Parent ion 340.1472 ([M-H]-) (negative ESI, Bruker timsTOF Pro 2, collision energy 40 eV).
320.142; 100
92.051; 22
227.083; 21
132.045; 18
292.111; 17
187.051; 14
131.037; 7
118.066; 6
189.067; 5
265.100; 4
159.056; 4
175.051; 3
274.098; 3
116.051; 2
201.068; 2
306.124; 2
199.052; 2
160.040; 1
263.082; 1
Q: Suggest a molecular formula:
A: C19H20FN3O2
Q: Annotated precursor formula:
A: C19H19FN3O2-
Q: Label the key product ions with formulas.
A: 320.142 C19H18N3O2-; 292.111 C17H14N3O2-; 227.083 C13H11N2O2-; 189.067 C10H9N2O2-; 187.051 C10H7N2O2-; 132.045 C8H6NO-; 131.037 C8H5NO-; 118.066 C8H8N-
Q: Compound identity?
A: N-{2-fluoro-5-[3-(phenylamino)pyrrolidine-1-carbonyl]phenyl}acetamide
Q: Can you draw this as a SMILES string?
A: CC(=O)Nc1cc(C(=O)N2CCC(Nc3ccccc3)C2)ccc1F
